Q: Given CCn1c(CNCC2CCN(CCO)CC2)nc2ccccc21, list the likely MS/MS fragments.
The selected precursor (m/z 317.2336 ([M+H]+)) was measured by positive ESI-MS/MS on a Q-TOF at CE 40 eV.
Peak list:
**Intense (30-100%)** 142.123, 147.092, 159.093
**Moderate (5-30%)** 98.097, 110.097, 119.060, 131.061, 140.108
**Faint (0-5%)** 118.065, 132.069
